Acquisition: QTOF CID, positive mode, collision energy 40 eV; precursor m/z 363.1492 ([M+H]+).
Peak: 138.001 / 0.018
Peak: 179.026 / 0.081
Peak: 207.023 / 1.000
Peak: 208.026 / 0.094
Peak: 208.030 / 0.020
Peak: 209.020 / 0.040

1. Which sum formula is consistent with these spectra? C17H22N4O3S
2. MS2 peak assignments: 179.026 C8H7N2OS+
3. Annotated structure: C(C)(C)C(=O)N1CCN(C(=O)c2sc3ncn(C)c(=O)c3c2C)CC1
